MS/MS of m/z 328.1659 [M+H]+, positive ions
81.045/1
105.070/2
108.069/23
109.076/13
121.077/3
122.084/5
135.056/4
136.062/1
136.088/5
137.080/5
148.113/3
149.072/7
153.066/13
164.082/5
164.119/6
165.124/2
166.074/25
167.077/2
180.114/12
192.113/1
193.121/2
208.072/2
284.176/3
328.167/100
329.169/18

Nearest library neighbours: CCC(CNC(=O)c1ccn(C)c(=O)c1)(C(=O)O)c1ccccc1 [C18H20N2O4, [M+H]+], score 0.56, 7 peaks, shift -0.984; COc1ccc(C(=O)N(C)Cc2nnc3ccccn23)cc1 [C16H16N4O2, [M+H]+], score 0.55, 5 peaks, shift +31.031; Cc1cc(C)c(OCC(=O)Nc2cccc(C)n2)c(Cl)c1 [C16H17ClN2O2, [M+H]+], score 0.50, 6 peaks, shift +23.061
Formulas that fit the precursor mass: C18H21N3O3 (+1.0 ppm), C10H25N5O5S (+3.0 ppm), C14H25F3NO2P (+3.4 ppm), C13H22ClN7O (+3.6 ppm), C10H22FN5O6 (+9.8 ppm); 37 CHNOPSFCl formulas within 10 ppm
Formula: C18H21N3O3
Formula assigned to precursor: C18H22N3O3+
Best-matching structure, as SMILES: CCN(C(=O)c1cnc2n1CCC2)C(Cc1ccccc1)C(=O)O
Name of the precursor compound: 2-(N-ethyl-1-{5H,6H,7H-pyrrolo[1,2-a]imidazol-3-yl}formamido)-3-phenylpropanoic acid
MS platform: Bruker timsTOF Pro 2
Which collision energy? 20/40/60 eV combined
CCS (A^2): 174.9
